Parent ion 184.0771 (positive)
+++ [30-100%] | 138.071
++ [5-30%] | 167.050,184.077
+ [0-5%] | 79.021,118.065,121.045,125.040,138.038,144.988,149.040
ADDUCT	[M+H]+
NEUTRAL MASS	183.0696
FORMULA	C9H10FNO2
FRAGMENTS	167.050 C9H8FO2+; 149.040 C9H6FO+; 138.071 C8H9FN+
NEUTRAL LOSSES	H3N (ammonia) to 167.050; CH2O2 (formic acid (or H2O + CO)) to 138.071
SMILES	OC(=O)C(N)Cc1ccc(F)cc1
NAME	p-FLUOROPHENYLALANINE
INSTRUMENT	Orbitrap ID-X
COLLISION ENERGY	NCE 15
